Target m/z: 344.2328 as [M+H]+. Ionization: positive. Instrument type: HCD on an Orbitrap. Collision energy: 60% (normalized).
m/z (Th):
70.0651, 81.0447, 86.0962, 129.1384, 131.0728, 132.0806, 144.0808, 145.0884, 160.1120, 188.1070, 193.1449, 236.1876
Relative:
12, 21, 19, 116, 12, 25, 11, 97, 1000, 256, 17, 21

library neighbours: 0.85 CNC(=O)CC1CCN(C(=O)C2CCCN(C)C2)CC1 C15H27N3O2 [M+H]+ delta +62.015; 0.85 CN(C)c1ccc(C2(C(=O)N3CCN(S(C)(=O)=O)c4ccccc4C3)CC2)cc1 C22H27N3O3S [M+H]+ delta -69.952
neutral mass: 343.2260
candidate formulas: C17H33ClF3N (+0.5 ppm), C20H29N3O2 (-1.3 ppm), C13H29N9S (-3.3 ppm), C15H32F3N3S (-4.0 ppm); 11 CHNOPSFCl formulas within 5 ppm
formula: C20H29N3O2
class: Organic acids and derivatives > Carboxylic acids and derivatives > Amino acids, peptides, and analogues
name: 3,3,5-TRIMETHYL-1-[2-OXO-2-(4-PROPYLPIPERAZIN-1-YL)ETHYL]-2,3-DIHYDRO-1H-INDOL-2-ONE
smiles: CCCN1CCN(C(=O)CN2C(=O)C(C)(C)c3cc(C)ccc32)CC1
